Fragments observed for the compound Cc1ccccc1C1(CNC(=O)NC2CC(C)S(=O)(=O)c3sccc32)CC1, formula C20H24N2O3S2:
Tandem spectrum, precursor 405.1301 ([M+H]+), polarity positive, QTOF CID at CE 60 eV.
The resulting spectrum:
(139.9756 | 27) C6H4S2+;(137.0425 | 34) C8H9S+;(136.0346 | 94) C8H8S+;(135.0269 | 100) C8H7S+;(117.0705 | 33) C9H9+;(105.0708 | 38) C8H9+;(97.0110 | 22) C5H5S+;(91.0546 | 35) C7H7+
CCS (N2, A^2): 188.1
